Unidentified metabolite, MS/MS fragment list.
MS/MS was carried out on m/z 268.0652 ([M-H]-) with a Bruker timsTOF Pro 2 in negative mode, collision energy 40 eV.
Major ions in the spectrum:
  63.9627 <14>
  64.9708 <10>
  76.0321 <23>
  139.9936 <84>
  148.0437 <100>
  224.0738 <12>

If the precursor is [M-H]-, then M = 268.0652 + 1.0073 = 269.0725 Da.
We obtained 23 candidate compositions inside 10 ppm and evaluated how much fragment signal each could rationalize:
C12H15NO4S +1.1 ppm, 100%
C11H13FN3O2P -1.7 ppm, 90%
C9H16FNO5S -3.1 ppm, 100%
C7H16ClN5O2S +4.3 ppm, 100%
C8H14F2N3O3P -6.0 ppm, 85%
Tie-break: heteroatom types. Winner C12H15NO4S (+1.1 ppm, RDBE 6); runner-up C9H16FNO5S needs more element kinds.
Can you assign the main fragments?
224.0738 C11H14NO2S-, loss of carbon dioxide (CO2)
148.0437 C5H10NO2S-, loss of C7H4O2
139.9936 C6H4O2S-, loss of C6H10NO2
76.0321 C6H4-, loss of C6H10NO4S
64.9708 HO2S-, loss of C12H13NO2
63.9627 O2S-, loss of C12H14NO2
Observed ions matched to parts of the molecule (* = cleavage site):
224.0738 *c1ccc(S(=O)(=O)N2CCCCC2)cc1
148.0437 *S(=O)(=O)N1CCCCC1
139.9936 *c1ccc(S(*)(=O)=O)cc1
76.0321 *c1ccc(*)cc1
Candidate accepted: O=C(O)c1ccc(S(=O)(=O)N2CCCCC2)cc1, C12H15NO4S.
